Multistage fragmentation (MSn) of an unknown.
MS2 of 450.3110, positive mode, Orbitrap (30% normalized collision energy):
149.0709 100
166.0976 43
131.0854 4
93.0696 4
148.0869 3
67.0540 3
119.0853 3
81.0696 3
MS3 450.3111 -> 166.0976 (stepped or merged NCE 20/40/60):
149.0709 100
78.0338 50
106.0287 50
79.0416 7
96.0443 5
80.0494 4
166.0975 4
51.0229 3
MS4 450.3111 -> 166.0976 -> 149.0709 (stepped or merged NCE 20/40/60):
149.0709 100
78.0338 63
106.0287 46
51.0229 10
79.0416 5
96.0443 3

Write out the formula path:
C28H40N3O2+ -(C20H28O)-> C8H12N3O+ -(H3N)-> C8H9N2O+
{"adduct": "[M+H]+", "formula": "C28H39N3O2", "name": "Nicodicosapent", "smiles": "CCC=CCC=CCC=CCC=CCC=CCCCC(=O)NCCNC(=O)c1cccnc1"}
